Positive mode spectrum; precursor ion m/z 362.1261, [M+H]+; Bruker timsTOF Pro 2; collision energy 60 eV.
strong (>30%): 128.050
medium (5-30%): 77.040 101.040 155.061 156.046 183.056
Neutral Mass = 361.1175
Precursor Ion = C19H16N5O3+
Fragments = 183.056 C11H7N2O+; 155.061 C10H7N2+; 101.040 C8H5+; 77.040 C6H5+
Diagnostic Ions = 77.040 = phenyl
Formula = C19H15N5O3
Rdbe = 15
Groups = ester, benzene ring, pyridine, pyrimidine
Smiles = O=C(OCCn1nc2ccccn2c1=O)c1ccccc1-c1cncnc1
